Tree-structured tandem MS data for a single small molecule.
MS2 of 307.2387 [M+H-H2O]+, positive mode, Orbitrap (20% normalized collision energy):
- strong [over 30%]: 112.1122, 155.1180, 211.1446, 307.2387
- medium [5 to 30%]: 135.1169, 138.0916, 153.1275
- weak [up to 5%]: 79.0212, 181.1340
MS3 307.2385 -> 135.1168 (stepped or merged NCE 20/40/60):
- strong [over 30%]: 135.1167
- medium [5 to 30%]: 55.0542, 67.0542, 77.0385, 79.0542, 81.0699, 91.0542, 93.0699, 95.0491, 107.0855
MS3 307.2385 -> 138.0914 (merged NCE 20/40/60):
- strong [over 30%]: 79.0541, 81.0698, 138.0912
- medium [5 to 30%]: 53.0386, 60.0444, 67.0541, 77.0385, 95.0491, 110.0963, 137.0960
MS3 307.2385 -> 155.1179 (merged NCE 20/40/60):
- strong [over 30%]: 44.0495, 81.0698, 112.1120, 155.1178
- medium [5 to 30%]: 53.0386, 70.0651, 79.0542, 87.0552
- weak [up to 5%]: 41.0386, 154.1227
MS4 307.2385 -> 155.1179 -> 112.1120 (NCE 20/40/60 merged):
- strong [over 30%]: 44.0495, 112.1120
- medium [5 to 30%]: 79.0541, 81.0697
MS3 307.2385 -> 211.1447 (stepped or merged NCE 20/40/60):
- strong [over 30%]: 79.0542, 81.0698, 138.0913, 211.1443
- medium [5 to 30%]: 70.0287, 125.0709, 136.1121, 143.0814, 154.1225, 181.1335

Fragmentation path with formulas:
C18H31N2O2+ -(C8H16N2O2)-> C10H15+
C18H31N2O2+ -(C10H19NO)-> C8H12NO+
C18H31N2O2+ -(C10H16O)-> C8H15N2O+ -(CHNO)-> C7H14N+
C18H31N2O2+ -(C7H12)-> C11H19N2O2+
{"formula": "C18H32N2O3", "smiles": "CN(CC1(O)CCCC1)C(=O)NC1CCOC2(CCCCC2)C1"}
